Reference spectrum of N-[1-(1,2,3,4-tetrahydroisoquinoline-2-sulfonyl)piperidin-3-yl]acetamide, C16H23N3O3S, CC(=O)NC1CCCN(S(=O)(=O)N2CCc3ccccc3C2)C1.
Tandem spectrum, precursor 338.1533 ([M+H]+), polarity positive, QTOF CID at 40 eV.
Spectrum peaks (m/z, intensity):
163.0541 100%; 134.0973 23%; 205.0652 9%; 164.0513 8%; 132.0817 6%; 84.0818 4%; 82.0661 3%; 279.1167 3%; 105.0708 3%; 97.0770 2%
Ion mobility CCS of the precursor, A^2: 172.2
